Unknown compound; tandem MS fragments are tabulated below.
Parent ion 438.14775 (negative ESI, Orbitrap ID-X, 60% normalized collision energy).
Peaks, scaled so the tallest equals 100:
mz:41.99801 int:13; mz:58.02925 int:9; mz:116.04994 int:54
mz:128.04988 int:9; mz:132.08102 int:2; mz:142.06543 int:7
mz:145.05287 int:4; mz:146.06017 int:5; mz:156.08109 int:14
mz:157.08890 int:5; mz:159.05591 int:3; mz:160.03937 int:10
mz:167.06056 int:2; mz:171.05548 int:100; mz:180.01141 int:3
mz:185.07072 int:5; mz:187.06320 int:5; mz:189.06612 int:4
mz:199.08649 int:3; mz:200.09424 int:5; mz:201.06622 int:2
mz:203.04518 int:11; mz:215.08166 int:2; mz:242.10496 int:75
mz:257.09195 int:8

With [M-H]- as the ion type, we get M = 438.14775 + 1.0073 = 439.1550.
Formula: C23H25N3O4S, -3.5 ppm, RDBE 13 (one of 102 candidates at 5 ppm).
Diagnostic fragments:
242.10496 C14H14N2O2-, loss of C9H10NO2S
199.08649 C12H11N2O-, loss of C11H13NO3S
185.07072 C11H9N2O-, loss of C12H15NO3S
157.08890 C11H11N-, loss of C12H13N2O4S
116.04994 C8H6N-, loss of C15H18N2O4S
58.02925 C2H4NO-, loss of C21H20N2O3S
41.99801 CNO-, loss of C22H24N2O3S; cyanate
The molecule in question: N-{3-ETHYL-4-[4-METHYL-3-(1,2,3,4-TETRAHYDROQUINOLINE-1-SULFONYL)PHENYL]-1,2-OXAZOL-5-YL}ACETAMIDE (C23H25N3O4S), SMILES CCc1noc(NC(C)=O)c1-c1ccc(C)c(S(=O)(=O)N2CCCc3ccccc32)c1.
